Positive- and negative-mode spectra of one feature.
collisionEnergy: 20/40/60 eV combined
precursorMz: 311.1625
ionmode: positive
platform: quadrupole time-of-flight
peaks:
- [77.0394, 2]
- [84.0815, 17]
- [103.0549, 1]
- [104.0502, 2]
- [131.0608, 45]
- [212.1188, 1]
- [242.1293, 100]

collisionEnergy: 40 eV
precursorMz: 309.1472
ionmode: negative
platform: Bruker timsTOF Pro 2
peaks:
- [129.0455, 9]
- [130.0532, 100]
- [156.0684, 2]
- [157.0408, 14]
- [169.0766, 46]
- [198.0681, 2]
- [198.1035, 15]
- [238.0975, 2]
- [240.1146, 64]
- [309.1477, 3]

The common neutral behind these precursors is 310.1552 from 311.1625 as [M+H]+, 310.1545 from 309.1472 as [M-H]-.
Formula: C16H18N6O
Fragments: from the [M-H]- precursor, 240.1146 C14H14N3O-; 198.1035 C12H12N3-; 157.0408 C9H5N2O-; 130.0532 C8H6N2-; 129.0455 C8H5N2-
Smiles: O=C(Cc1ccc2[nH]ncc2c1)N1CCCC1Cn1ccnn1
